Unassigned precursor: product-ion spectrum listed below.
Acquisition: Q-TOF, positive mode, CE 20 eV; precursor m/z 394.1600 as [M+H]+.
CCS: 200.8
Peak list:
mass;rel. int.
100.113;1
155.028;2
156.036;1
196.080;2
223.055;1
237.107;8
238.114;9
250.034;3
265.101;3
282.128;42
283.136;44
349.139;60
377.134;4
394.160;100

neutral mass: 393.1522
precursor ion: C19H25FN3O3S+
fragments: 377.134 C19H22FN2O3S+, 349.139 C18H22FN2O2S+, 282.128 C13H20N3O2S+, 250.034 C12H9FNO2S+
neutral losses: H3N (ammonia) to 377.134; CH3NO (formamide (or NH3 + CO)) to 349.139
formula: C19H24FN3O3S
rdbe: 9
groups: amide, benzene ring, thiazole, aryl fluoride
smiles: c1(C)nc(COc2ccc(F)cc2)sc1C(=O)NC(CC)(C(N)=O)C(C)C
